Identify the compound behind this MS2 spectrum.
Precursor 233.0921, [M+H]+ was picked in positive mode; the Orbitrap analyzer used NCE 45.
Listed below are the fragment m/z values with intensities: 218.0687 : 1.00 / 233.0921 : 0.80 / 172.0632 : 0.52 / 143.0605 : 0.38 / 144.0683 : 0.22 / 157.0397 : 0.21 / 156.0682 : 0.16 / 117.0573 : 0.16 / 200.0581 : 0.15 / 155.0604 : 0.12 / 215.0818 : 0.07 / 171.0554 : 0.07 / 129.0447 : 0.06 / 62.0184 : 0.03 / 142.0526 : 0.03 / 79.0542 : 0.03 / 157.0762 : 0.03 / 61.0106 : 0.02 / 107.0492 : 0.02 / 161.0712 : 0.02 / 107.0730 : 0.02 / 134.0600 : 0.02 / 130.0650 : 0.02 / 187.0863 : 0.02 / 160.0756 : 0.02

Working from [M+H]+: M = 233.0921 - 1.0073 = 232.0848 Da.
My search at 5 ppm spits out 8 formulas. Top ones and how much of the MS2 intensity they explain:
C12H12N2O3 +0.1 ppm, 98%
C10H14F2N2S +1.1 ppm, 37%
C7H13ClN6O +3.8 ppm, 18%
C6H13N6O2P +4.6 ppm, 60%
C9H13FN2O4 -4.8 ppm, 2%
Anyone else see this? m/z 215.0818 fits C12H11N2O2+ from C12H12N2O3 but nothing from C6H13N6O2P.
Taking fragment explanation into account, C12H12N2O3 ranks highest (+0.1 ppm; RDBE 8).
Sub-formulas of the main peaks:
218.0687 C11H10N2O3+, loss of a methyl radical (CH3)
215.0818 C12H11N2O2+, loss of water (H2O)
200.0581 C11H8N2O2+, loss of CH5O
172.0632 C10H8N2O+, loss of C2H5O2
157.0397 C9H5N2O+, loss of C3H8O2
156.0682 C10H8N2+, loss of C2H5O3
155.0604 C10H7N2+, loss of C2H6O3
144.0683 C9H8N2+, loss of C3H5O3
143.0605 C9H7N2+, loss of C3H6O3
Matched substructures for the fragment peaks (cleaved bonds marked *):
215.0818 *C(=O)c1ccn(-c2cc(C)ccc2OC)n1
200.0581 *c1ccc(C)cc1-n1ccc(C(=O)O)n1
156.0682 *c1ccn(-c2cc(C)ccc2*)n1
155.0604 *c1ccn(-c2cc(C)ccc2*)n1
Our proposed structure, COc1ccc(C)cc1-n1ccc(C(=O)O)n1, matches the formula C12H12N2O3.
